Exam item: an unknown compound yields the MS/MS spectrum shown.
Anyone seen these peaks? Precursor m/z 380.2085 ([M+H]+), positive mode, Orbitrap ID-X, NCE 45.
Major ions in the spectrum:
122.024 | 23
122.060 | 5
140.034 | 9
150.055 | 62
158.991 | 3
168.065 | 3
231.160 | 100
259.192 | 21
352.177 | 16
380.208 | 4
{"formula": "C21H25N5O2", "smiles": "O=C(c1cccnc1OCC)N1CC2CN(c3ccc(C4CC4)nn3)CC2C1"}
